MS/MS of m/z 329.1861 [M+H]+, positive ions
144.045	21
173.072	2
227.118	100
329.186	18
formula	C19H24N2O3
smiles	Cc1ccc(C(=O)N2CCC(OCC3CCCO3)CC2)cc1C#N
name	2-methyl-5-{4-[(oxolan-2-yl)methoxy]piperidine-1-carbonyl}benzonitrile
instrument	Bruker timsTOF Pro 2
collision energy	20 eV
ccs	181.0
